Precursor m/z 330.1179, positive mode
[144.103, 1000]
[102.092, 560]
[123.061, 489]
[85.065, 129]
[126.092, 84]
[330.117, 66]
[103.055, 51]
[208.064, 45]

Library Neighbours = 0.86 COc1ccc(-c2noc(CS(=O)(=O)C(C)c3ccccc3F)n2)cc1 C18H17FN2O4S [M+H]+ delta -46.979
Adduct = [M+H]+
Neutral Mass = 329.1097
Candidate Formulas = C10H24ClN5OS2 (-1.4 ppm), C15H20FNO4S (+2.8 ppm), C13H22F3NOS2 (+3.4 ppm), C7H16F5N5O4 (-4.9 ppm), C16H11N9 (-9.5 ppm); 54 CHNOPSFCl formulas within 10 ppm
Formula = C15H20FNO4S
Rdbe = 6
Name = 2-[1-(3-fluorophenyl)ethanesulfonyl]-N-[(oxolan-2-yl)methyl]acetamide
Smiles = CC(c1cccc(F)c1)S(=O)(=O)CC(=O)NCC1CCCO1
Instrument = Bruker timsTOF Pro 2
Collision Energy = 20 eV
Ccs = 170.9
